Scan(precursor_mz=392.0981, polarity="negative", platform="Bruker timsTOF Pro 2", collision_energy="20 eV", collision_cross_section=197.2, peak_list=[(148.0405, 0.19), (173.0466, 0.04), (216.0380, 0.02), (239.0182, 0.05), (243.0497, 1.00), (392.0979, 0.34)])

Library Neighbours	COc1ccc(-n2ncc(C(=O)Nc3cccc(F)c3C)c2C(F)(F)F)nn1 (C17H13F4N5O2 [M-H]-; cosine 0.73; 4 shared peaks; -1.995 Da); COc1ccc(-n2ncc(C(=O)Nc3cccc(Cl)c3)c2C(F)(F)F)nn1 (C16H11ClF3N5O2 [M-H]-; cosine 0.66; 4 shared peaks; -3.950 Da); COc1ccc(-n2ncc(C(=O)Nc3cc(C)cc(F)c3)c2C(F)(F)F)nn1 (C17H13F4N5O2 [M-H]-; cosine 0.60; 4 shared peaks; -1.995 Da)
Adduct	[M-H]-
Formula	C17H14F3N5O3
Smiles	C(F)(F)(F)c1c(C(=O)Nc2cc(C)ccc2O)cnn1-c1ccc(OC)nn1
Name	N-(2-hydroxy-5-methylphenyl)-1-(6-methoxypyridazin-3-yl)-5-(trifluoromethyl)-1H-pyrazole-4-carboxamide
